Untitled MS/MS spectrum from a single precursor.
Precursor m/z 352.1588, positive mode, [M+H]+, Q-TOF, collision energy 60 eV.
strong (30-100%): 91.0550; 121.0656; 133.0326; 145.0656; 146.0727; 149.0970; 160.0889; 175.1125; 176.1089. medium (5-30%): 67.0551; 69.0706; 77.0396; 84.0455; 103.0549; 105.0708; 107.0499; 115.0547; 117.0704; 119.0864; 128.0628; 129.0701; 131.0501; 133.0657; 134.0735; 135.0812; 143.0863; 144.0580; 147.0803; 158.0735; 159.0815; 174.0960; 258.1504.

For [M+H]+ the neutral molecule weighs 352.1588 - 1.0073 = 351.1515.
Formula: C18H25NO4S, +3.1 ppm, RDBE 7 (one of 52 candidates at 10 ppm).
Peak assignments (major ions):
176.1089 C8H18NOS+, loss of C10H8O3
175.1125 C12H15O+, loss of C6H11NO3S
160.0889 C11H12O+, loss of C7H14NO3S
149.0970 C10H13O+, loss of C8H13NO3S
133.0326 C5H9O2S+, loss of C13H17NO2
121.0656 C8H9O+, loss of C10H17NO3S
91.0550 C7H7+, loss of C11H19NO4S; benzyl/tropylium
Substructures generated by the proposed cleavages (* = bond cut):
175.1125 *C(C)Cc1cc(OC)ccc1C(*)C
133.0326 *CC1CCS(=O)(=O)C1
121.0656 *Cc1cc(OC)ccc1*
Compound: 3-[2-(6-methoxy-1,3-dimethyl-1,2,3,4-tetrahydroisoquinolin-2-yl)-2-oxoethyl]-1lambda6-thiolane-1,1-dione. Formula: C18H25NO4S. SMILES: COc1ccc2c(c1)CC(C)N(C(=O)CC1CCS(=O)(=O)C1)C2C.
